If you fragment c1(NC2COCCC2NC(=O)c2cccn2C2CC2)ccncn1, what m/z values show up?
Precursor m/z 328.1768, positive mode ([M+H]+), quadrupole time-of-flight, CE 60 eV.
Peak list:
122.0718 : 8 [C6H8N3+] / 108.0561 : 15 [C5H6N3+] / 106.0656 : 100 [C7H8N+] / 96.0562 : 19 [C4H6N3+] / 95.0610 : 7 [C5H7N2+] / 79.0549 : 39 / 78.0344 : 13 [C5H4N+] / 77.0391 : 28 [C6H5+]
